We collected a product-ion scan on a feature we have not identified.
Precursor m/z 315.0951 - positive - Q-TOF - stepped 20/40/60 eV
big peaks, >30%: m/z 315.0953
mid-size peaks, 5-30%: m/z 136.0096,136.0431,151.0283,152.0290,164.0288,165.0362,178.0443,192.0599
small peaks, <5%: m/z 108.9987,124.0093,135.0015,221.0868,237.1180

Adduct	[M+H]+
Formula	C12H18N4O2S2
Name	N-ethyl-N-[3-({thieno[2,3-d]pyrimidin-4-yl}amino)propyl]methanesulfonamide
Smiles	CCN(CCCNc1ncnc2sccc12)S(C)(=O)=O
